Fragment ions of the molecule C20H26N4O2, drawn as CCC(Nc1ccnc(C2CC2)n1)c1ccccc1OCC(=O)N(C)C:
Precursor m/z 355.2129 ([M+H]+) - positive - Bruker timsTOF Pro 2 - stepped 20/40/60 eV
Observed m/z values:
INTENSE [> 30 %]: 136.0879, 220.1342, 355.2133. MODERATE [5–30 %]: 86.0609, 91.0553, 119.0546, 147.0815. FAINT [≤ 5 %]: 87.0685, 105.0712, 119.0865, 133.0657, 134.0730.
CCS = 190.6
